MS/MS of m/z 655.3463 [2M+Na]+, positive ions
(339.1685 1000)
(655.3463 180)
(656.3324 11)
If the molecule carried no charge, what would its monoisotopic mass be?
316.1787
Neutral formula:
C18H24N2O3
Top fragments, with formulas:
339.1685 C18H24N2NaO3+
Instrument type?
Bruker timsTOF Pro 2
CE:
20 eV
CCS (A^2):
278.7
